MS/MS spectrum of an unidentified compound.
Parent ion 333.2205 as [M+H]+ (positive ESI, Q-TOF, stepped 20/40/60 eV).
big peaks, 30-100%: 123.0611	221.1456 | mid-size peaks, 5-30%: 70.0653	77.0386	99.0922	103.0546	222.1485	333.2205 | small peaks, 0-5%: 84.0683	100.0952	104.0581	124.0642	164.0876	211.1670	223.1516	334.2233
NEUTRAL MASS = 332.2125
PRECURSOR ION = C17H26FN6+
FRAGMENTS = 221.1456 C13H18FN2+; 123.0611 C8H8F+; 103.0546 C8H7+; 99.0922 C5H11N2+; 77.0386 C6H5+
DIAGNOSTIC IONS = 77.0386 = phenyl
FORMULA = C17H25FN6
RDBE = 8
GROUPS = tertiary amine, benzene ring, piperazine, aryl fluoride
SMILES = CC(c1cccc(F)c1)N1CCN(Cc2nnnn2C(C)C)CC1
